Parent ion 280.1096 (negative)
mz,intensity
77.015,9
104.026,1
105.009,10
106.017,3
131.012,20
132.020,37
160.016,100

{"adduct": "[M-H]-", "candidate_formulas": "C16H15N3O2 (+1.6 ppm), C13H19ClF3N (+3.8 ppm), C10H17F2N3O4 (-6.5 ppm), C10H20ClN3O4 (+9.4 ppm); 21 CHNOPSFCl formulas within 10 ppm", "formula": "C16H15N3O2", "fragments": "160.016 C7H2N3O2-, 132.020 C6H2N3O-", "groups": "amide, benzene ring, pyridine", "smiles": "Cc1noc2ncc(NC(=O)C(C)c3ccccc3)cc12", "instrument": "Bruker timsTOF Pro 2", "collision_energy": "60 eV", "ccs": "171.1"}
